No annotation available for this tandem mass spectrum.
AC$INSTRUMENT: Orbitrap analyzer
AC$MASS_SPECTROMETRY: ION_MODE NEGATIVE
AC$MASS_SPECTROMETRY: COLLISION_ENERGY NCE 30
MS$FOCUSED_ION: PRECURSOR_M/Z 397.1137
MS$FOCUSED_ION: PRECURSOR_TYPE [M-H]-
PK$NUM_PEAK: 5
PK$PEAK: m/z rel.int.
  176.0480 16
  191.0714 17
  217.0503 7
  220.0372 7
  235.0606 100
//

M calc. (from [M-H]-): 397.1137 + 1.0073 = 398.1210 Da
For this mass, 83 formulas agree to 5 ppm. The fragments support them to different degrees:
C10H23ClF3N6O3P 0.0 ppm, 100%
C12H15FN10O5 -0.3 ppm, 100%
C12H20F6N4O2S -0.4 ppm, 100%
C18H22O10 -0.8 ppm, 100%
C17H17F3N4O4 +2.0 ppm, 100%
Fragment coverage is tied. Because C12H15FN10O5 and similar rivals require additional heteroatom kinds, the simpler C18H22O10 is chosen (-0.8 ppm; RDBE 8).
Fragments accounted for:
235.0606 C12H11O5-, loss of an anhydrohexose (C6H10O5)
220.0372 C11H8O5-, loss of C7H13O5
217.0503 C12H9O4-, loss of a hexose (C6H12O6)
191.0714 C11H11O3-, loss of C7H10O7
176.0480 C10H8O3-, loss of C8H13O7
Everything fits Cnidioside B, C18H22O10, SMILES COc1c(OC2OC(CO)C(O)C(O)C2O)c(CCC(=O)O)cc2ccoc12.
Class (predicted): Organooxygen compounds / Carbohydrates and carbohydrate conjugates
